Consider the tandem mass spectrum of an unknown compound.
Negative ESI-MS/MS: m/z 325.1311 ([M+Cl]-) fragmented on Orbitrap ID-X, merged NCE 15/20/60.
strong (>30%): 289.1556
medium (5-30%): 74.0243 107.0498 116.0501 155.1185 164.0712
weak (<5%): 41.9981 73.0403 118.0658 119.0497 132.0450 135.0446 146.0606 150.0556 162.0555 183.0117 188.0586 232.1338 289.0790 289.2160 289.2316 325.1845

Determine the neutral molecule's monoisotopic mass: 290.1630
Precursor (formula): C16H22ClN2O3-
Major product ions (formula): 289.1556 C16H21N2O3-, 155.1185 C8H15N2O-, 107.0498 C7H7O-
Assign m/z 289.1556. C16H21N2O3-
NEUTRAL_LOSSES: ClH (hydrogen chloride) to 289.1556
Best-fit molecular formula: C16H22N2O3
Calculate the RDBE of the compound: 7
Predicted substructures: amide; phenol; benzene ring
Tentative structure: Cc1ccc(O)c(C(=O)NCC(=O)NC2CCCCC2)c1
